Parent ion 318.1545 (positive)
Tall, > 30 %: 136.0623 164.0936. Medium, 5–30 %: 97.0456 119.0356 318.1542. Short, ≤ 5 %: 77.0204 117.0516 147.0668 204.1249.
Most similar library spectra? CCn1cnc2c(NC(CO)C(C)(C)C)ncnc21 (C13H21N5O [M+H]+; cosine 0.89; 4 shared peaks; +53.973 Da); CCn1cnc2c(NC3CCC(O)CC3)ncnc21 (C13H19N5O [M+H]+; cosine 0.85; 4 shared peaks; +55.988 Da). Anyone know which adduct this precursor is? [M+H]+. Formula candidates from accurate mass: C13H18F3N5O (+2.8 ppm), C15H24FNO3S (+3.6 ppm), C10H19N7O5 (+7.7 ppm), C13H24ClN5S (+9.9 ppm); 31 CHNOPSFCl formulas within 10 ppm. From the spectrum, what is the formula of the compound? C13H18F3N5O. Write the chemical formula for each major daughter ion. 164.0936 C7H10N5+; 136.0623 C5H6N5+; 119.0356 C5H3N4+. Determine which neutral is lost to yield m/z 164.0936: C6H9F3O. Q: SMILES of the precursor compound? CCn1cnc2c(NC(C(C)C)C(O)C(F)(F)F)ncnc21. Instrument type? Bruker timsTOF Pro 2. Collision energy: 40 eV. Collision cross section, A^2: 167.3.
